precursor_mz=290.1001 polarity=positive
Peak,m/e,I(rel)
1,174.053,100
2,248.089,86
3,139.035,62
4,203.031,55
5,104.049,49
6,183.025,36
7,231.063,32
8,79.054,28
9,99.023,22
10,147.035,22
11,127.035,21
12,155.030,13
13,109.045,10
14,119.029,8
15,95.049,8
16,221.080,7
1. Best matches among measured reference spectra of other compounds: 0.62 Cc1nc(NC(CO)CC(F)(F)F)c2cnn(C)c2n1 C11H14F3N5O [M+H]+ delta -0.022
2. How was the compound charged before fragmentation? [M+H]+
3. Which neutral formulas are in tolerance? C13H14F3NO3 (+0.8 ppm), C6H14F3N7OS (-1.5 ppm), C11H19N3O2S2 (+3.3 ppm), C10H16ClN5O3 (-4.6 ppm); 21 CHNOPSFCl formulas within 5 ppm
4. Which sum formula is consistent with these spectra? C13H14F3NO3
5. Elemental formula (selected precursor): C13H15F3NO3+
6. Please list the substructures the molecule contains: ester, amide, benzene ring, trifluoromethyl
7. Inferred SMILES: C(=O)(OCC)C(NC(C)=O)(c1ccccc1)C(F)(F)F
8. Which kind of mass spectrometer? Orbitrap ID-X, MSn scans merged into one pseudo-MS2
9. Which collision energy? NCE 15/20/40/60 merged
